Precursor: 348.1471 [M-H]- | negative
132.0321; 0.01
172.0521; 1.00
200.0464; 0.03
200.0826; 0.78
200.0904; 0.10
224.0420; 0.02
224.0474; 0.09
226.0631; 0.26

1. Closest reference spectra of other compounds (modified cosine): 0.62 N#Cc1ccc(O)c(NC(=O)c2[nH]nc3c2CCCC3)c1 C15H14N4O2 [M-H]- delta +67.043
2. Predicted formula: C19H19N5O2
3. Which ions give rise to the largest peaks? 226.0631 C12H8N3O2-, 200.0826 C11H10N3O-, 172.0521 C9H6N3O-
4. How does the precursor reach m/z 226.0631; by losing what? C7H10N2
5. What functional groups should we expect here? amide, benzene ring, pyrimidine, alkyne
6. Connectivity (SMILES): C#CCCC1(CCC(=O)Nc2ccc3nc4n(c(=O)c3c2)CCC4)N=N1
7. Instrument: Bruker timsTOF Pro 2
8. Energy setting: 40 eV
9. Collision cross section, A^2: 191.1
